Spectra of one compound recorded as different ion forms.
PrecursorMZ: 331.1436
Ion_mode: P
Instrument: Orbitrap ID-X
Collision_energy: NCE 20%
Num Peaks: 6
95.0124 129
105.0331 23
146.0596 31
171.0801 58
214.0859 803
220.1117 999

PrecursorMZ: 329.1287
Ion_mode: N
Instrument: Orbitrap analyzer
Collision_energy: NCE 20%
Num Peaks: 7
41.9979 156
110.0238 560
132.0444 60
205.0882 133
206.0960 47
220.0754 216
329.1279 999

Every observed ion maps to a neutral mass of 330.1363 from 331.1436 as [M+H]+, 330.1360 from 329.1287 as [M-H]-.
{"formula": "C21H18N2O2", "fragments": "from the [M+H]+ precursor, 220.1117 C16H14N+, 214.0859 C13H12NO2+, 146.0596 C9H8NO+, 95.0124 C5H3O2+", "smiles": "c1cccc(C(CNC(=O)c2ccco2)c2c[nH]c3ccccc23)c1"}
